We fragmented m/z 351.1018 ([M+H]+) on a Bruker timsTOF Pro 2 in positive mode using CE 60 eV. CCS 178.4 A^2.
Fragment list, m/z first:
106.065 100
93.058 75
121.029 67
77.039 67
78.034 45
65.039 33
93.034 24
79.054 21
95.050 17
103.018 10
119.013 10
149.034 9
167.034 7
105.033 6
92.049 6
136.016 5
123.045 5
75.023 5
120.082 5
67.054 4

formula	C16H18N2O5S
smiles	COc1ccc(C(=O)O)cc1S(=O)(=O)N(C)CCc1ccccn1
